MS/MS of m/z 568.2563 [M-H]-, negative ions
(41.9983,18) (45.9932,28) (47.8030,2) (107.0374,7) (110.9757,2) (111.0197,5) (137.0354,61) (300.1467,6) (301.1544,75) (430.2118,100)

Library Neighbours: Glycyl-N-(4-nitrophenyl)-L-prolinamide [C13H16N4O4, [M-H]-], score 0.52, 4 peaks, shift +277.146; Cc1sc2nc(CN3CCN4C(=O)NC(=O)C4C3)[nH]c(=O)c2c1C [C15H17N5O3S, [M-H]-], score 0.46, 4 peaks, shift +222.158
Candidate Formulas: C32H35N5O5 (-0.4 ppm), C17H45ClN9O6PS (-0.7 ppm), C21H45F2N3O8S2 (+3.4 ppm); 189 CHNOPSFCl formulas within 5 ppm
Formula: C32H35N5O5
Fragments: 430.2118 C26H28N3O3-, 301.1544 C17H21N2O3-, 137.0354 C6H5N2O2-, 45.9932 NO2-, 41.9983 CNO-
Diagnostic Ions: 41.9983 = cyanate
Smiles: O=C(NCC1(c2ccc(OC)cc2)CCCCC1)C(Cc1c[nH]c2ccccc12)NC(=O)Nc1ccc([N+](=O)[O-])cc1
Name: ML-18
Instrument: Orbitrap ID-X, MSn scans merged into one pseudo-MS2
Collision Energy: NCE 15/20/40/60 merged
